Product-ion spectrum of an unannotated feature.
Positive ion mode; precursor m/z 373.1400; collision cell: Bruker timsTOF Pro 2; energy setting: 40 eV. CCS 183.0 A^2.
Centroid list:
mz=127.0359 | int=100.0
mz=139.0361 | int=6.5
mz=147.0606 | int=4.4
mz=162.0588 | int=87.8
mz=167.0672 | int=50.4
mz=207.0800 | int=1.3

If [M+H]+ is correct, the neutral compound is 373.1400 - 1.0073 = 372.1327 Da.
Formula: C17H22F2N2O3S, +2.2 ppm, RDBE 7 (one of 110 candidates at 10 ppm).
Assigned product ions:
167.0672 C10H9F2+, loss of C7H14N2O3S
162.0588 C6H12NO2S+, loss of C11H11F2NO
147.0606 C10H8F+, loss of C7H15FN2O3S
139.0361 C8H5F2+, loss of C9H18N2O3S
127.0359 C7H5F2+, loss of C10H18N2O3S
Fragments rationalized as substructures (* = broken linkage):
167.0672 *C1(c2c(F)cccc2F)CCC1
162.0588 *CN(C)C1CCS(=O)(=O)C1
Hence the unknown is CN(CC(=O)NC1(c2c(F)cccc2F)CCC1)C1CCS(=O)(=O)C1, corresponding to C17H22F2N2O3S.
